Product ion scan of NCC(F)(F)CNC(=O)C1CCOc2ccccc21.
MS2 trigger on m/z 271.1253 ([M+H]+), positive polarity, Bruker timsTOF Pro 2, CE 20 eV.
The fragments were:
m/z=133.0657, I=100
m/z=254.0992, I=56 = C13H14F2NO2+
m/z=271.1263, I=39 = C13H17F2N2O2+
m/z=111.0738, I=23 = C3H9F2N2+
m/z=94.0476, I=6 = C3H6F2N+
m/z=105.0709, I=5
